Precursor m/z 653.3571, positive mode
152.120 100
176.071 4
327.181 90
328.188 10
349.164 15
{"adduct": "[2M+H]+", "formula": "C18H22N4O2", "precursor_ion": "C36H45N8O4+", "smiles": "Cc1ccccc1C(=O)NCC(=O)N1CCCC(c2ccn[nH]2)C1", "name": "2-methyl-N-{2-oxo-2-[3-(1H-pyrazol-5-yl)piperidin-1-yl]ethyl}benzamide", "instrument": "Bruker timsTOF Pro 2", "collision_energy": "40 eV", "ccs": "236.9"}
